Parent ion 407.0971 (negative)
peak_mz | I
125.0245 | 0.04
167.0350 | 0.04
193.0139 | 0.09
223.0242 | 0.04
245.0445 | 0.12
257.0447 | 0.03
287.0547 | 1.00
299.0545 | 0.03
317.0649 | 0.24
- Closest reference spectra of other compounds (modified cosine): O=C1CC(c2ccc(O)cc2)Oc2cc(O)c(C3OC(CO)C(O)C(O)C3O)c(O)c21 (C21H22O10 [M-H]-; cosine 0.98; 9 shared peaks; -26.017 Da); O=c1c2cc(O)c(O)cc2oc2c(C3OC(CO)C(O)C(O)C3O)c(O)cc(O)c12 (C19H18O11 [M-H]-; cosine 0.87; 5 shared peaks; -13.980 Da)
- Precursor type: [M-H]-
- Candidate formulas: C24H16N4OS (-0.3 ppm), C19H20O10 (-3.1 ppm), C14H24Cl2F2N2O5 (+3.3 ppm); 112 CHNOPSFCl formulas within 5 ppm
- Predicted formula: C19H20O10
- How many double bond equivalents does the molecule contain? 10
- How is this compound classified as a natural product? Polyketides > Phloroglucinols > Acyl phloroglucinols
- In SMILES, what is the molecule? O=C(c1ccc(O)cc1)c1c(O)cc(O)c(C2OC(CO)C(O)C(O)C2O)c1O
- Identify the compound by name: Iriflophenone 3-C-glucoside
- From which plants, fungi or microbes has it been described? Aquilaria sinensis
- MS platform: Orbitrap ID-X
- Energy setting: 30% (normalized)
